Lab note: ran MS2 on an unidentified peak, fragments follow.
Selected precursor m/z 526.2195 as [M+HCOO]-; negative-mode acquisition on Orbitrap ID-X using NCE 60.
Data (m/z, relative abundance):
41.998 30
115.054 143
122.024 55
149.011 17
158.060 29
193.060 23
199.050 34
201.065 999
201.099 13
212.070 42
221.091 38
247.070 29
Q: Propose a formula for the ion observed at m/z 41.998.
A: CNO-
Q: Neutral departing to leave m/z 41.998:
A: C26H32N2O7
Q: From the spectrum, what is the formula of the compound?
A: C26H31N3O6
Q: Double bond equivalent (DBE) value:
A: 13
Q: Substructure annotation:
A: amide; carbamate; benzene ring
Q: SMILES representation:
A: CC(NC(=O)C1Cc2ccccc2CN1C(=O)OC(C)(C)C)C(=O)Nc1ccc2c(c1)OCCO2
